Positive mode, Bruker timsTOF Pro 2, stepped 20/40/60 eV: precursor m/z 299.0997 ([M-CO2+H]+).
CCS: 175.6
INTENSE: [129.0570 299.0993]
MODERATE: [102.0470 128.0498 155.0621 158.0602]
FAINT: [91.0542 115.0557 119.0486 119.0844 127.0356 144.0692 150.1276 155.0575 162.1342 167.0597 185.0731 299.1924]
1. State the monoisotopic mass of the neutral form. 342.0816
2. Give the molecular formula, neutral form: C18H12F2N2O3
3. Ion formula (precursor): C17H13F2N2O+
4. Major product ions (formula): 158.0602 C10H8NO+, 129.0570 C9H7N+, 128.0498 C9H6N+
5. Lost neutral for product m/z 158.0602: C7H5F2N
6. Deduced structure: O=C(NC(C(=O)O)c1ccc(F)cc1F)c1ccc2ncccc2c1
